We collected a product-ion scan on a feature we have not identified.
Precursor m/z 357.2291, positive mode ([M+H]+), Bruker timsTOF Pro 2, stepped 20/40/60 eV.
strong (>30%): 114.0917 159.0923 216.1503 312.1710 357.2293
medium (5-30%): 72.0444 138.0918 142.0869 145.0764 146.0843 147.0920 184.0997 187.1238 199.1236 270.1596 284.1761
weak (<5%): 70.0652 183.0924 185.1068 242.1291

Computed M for [M+H]+: 357.2291 - 1.0073 = 356.2218
Tolerance 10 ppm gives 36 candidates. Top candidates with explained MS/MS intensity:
C11H30FN8O2P +1.4 ppm, 89%
C20H28N4O2 +1.7 ppm, 100%
C10H26F2N10O2 +2.8 ppm, 82%
C13H25FN10O +6.0 ppm, 86%
C20H28N4O2 is favoured by the fragmentation data (+1.7 ppm; RDBE 9).
Fragment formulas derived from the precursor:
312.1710 C18H22N3O2+, loss of dimethylamine or ethylamine (C2H7N)
284.1761 C17H22N3O+, loss of C3H7NO
216.1503 C13H18N3+, loss of C7H11NO2
199.1236 C13H15N2+, loss of C7H14N2O2
187.1238 C12H15N2+, loss of C8H14N2O2
159.0923 C10H11N2+, loss of C10H18N2O2
147.0920 C9H11N2+, loss of C11H18N2O2
142.0869 C7H12NO2+, loss of C13H17N3
114.0917 C6H12NO+, loss of C14H17N3O
Rough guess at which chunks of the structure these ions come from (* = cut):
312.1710 *C(=O)CCCC(=O)N1CCCC(c2nc3ccc(C)cc3[nH]2)C1
284.1761 *CCCC(=O)N1CCCC(c2nc3ccc(C)cc3[nH]2)C1
216.1503 *N1CCCC(c2nc3ccc(C)cc3[nH]2)C1
199.1236 *CCCC(C*)c1nc2ccc(C)cc2[nH]1
Best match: N-ethyl-5-[3-(5-methyl-1H-1,3-benzodiazol-2-yl)piperidin-1-yl]-5-oxopentanamide (C20H28N4O2), SMILES CCNC(=O)CCCC(=O)N1CCCC(c2nc3ccc(C)cc3[nH]2)C1
